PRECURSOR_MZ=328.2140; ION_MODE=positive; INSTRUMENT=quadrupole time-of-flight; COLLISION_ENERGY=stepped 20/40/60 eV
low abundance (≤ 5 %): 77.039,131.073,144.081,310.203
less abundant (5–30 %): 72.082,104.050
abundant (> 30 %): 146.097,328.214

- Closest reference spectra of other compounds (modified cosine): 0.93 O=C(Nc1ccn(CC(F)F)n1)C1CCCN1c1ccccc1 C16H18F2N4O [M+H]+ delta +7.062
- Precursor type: [M+H]+
- Possible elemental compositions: C18H25N5O (+2.5 ppm), C18H33NS2 (+3.9 ppm), C13H31FN3O3P (-6.1 ppm); 17 CHNOPSFCl formulas within 10 ppm
- what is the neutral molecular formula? C18H25N5O
- Give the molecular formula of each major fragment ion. 146.097 C10H12N+; 104.050 C7H6N+; 72.082 C4H10N+
- Which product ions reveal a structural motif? 77.039 = phenyl
- What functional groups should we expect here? amide, tertiary amine, aniline nitrogen, benzene ring, pyrrolidine, pyrazole
- Proposed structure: CN(C)CCn1ccc(NC(=O)C2CCCN2c2ccccc2)n1
